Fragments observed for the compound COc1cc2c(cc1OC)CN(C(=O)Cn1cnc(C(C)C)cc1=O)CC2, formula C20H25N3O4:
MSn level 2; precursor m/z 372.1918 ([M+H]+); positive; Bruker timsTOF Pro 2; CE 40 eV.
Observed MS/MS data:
msms = {112.077: 9, 124.076: 25, 151.087: 33, 153.103: 10, 160.076: 5, 161.084: 11, 165.092: 8, 175.100: 7, 176.072: 11, 179.085: 26, 190.087: 6, 192.103: 100, 206.118: 29, 234.113: 13, 372.193: 9}
CCS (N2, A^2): 199.6
